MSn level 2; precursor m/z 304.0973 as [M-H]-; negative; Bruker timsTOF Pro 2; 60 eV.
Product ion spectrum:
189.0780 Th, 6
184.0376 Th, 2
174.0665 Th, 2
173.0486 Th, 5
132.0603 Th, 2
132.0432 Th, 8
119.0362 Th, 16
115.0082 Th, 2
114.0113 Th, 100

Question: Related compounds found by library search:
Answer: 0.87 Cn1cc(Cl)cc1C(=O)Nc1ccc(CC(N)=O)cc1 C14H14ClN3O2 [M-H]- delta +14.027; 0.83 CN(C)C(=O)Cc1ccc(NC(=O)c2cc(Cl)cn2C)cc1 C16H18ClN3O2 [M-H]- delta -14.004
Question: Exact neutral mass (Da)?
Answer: 305.1043
Question: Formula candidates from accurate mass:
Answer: C14H16ClN5O (+0.8 ppm), C14H24ClNS2 (+2.3 ppm), C7H18F2N5O4P (-6.1 ppm); 49 CHNOPSFCl formulas within 10 ppm
Question: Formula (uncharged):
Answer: C14H16ClN5O
Question: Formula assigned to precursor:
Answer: C14H15ClN5O-
Question: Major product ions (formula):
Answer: 189.0780 C9H9N4O-, 119.0362 C5H3N4-, 114.0113 C5H5ClN-
Question: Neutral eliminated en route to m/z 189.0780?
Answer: C5H6ClN
Question: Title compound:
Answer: 4-chloro-1-methyl-N-[4-(pyrrolidin-1-yl)pyrimidin-5-yl]-1H-pyrrole-2-carboxamide
Question: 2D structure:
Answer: Cn1cc(Cl)cc1C(=O)Nc1cncnc1N1CCCC1
